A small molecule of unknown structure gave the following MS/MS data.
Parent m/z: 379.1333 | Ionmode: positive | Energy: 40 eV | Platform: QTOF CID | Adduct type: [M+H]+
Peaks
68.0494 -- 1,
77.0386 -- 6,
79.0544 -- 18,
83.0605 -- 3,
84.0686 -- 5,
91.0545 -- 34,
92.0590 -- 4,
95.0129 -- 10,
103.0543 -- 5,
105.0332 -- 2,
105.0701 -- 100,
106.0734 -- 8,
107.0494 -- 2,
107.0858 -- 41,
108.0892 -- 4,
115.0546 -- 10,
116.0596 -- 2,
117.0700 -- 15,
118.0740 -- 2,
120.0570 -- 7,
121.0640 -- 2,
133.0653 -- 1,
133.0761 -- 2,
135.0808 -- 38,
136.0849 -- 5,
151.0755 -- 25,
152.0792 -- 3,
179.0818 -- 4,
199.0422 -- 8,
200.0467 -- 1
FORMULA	C18H22N2O5S
SMILES	COc1ccc(S(=O)(=O)N2CCN(C(=O)c3ccco3)CC2)c(C)c1C
